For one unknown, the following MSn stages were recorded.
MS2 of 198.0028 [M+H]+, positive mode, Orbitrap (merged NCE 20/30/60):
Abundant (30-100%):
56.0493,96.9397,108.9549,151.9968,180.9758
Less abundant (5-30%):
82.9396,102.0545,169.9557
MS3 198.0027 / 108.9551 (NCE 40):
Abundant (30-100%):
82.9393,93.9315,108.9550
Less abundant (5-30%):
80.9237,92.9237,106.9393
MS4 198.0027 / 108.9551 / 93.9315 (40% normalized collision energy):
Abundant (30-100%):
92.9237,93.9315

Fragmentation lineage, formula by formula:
C5H12NO2Se+, minus C3H7NO2 gives C2H5Se+, minus CH3 gives CH2Se+
Question: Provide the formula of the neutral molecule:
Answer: C5H11NO2Se
Question: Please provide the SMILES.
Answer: OC(=O)C(N)CC[Se]C
Question: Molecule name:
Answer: L-selenomethionine
